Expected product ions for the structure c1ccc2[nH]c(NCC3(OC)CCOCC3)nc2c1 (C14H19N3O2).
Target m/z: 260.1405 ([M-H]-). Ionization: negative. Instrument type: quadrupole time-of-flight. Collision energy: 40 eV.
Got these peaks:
mz,intensity
228.1144,118
210.1036,51
198.1040,599
196.0882,79
194.0720,35
182.0725,450
144.0570,77
142.0412,93
131.0492,999
117.0460,45
